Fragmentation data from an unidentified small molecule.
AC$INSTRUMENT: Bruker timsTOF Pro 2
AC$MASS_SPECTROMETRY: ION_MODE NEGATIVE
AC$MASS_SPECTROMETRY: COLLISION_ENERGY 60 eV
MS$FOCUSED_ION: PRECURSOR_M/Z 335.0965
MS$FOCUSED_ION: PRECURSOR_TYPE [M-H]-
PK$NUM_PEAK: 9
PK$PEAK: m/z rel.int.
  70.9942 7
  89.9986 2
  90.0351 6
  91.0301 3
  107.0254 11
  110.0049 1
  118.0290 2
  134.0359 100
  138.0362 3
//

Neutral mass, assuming [M-H]-: 335.0965 + 1.0073 = 336.1038 Da.
Formula: C15H14F2N4O3, +1.1 ppm, RDBE 10 (one of 86 candidates at 10 ppm).
Reading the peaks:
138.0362 C7H5FNO-, loss of C8H8FN3O2
134.0359 C6H4N3O-, loss of C9H9F2NO2
90.0351 C6H4N-, loss of C9H9F2N3O3
In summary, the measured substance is CC(=O)Nc1cccnc1NC(=O)c1oc(C2CC2)nc1C(F)F, of composition C15H14F2N4O3.
